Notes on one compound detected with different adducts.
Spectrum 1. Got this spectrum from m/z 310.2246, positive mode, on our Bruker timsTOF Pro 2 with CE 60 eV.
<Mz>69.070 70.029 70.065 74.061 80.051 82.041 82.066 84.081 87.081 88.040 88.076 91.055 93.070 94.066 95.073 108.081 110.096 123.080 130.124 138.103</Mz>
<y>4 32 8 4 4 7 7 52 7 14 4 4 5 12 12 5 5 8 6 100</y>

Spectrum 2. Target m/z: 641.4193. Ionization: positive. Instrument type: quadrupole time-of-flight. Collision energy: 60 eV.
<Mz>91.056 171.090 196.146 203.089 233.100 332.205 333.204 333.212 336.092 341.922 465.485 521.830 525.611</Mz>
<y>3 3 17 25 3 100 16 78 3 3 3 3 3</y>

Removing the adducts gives 309.2173 from 310.2246 as [M+H]+; 309.2150 from 641.4193 as [2M+Na]+.
{"formula": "C15H27N5O2", "fragments": "from the [M+H]+ precursor, 138.103 C7H12N3+; 95.073 C6H9N+; 88.040 C3H6NO2+; 84.081 C5H10N+; 70.029 C3H4NO+", "smiles": "CCC1(C)CN(C(=O)NCc2n[nH]c(C(C)(C)C)n2)CCO1"}
